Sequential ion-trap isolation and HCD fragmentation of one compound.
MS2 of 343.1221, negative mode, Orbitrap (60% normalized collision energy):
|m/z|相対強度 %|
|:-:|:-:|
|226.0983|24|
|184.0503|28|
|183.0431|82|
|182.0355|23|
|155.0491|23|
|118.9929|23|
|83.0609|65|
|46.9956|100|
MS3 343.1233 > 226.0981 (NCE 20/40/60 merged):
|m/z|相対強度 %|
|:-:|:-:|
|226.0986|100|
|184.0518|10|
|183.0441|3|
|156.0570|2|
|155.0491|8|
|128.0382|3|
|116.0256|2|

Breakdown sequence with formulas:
C17H19N4O2S- -(C4H7NOS)-> C13H12N3O-
Question: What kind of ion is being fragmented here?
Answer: [M-H]-
Question: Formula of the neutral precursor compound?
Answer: C17H20N4O2S
Question: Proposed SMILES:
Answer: o1cccc1-c1cc(C(=O)NCCSC)c2cnn(C(C)C)c2n1
